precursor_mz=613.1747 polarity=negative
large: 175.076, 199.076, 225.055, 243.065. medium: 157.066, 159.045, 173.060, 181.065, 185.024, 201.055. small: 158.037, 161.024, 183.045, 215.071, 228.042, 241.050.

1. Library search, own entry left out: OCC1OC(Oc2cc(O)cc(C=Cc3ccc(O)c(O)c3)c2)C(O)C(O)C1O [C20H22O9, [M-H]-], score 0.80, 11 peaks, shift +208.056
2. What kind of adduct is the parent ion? [M+HCOO]-
3. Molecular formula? C26H32O14
4. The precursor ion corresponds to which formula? C27H33O16-
5. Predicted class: Stilbenes / Stilbene glycosides
6. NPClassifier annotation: Shikimates and Phenylpropanoids / Stilbenoids
7. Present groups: phenol, alcohol, glycoside, benzene ring
8. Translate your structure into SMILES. OCC1OC(Oc2cc(O)cc(C=Cc3ccc(OC4OC(CO)C(O)C(O)C4O)cc3O)c2)C(O)C(O)C1O
9. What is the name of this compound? Mulberroside A
10. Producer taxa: Morus alba, Morus nigra and 1 more
11. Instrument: Orbitrap ID-X
12. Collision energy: NCE 60%
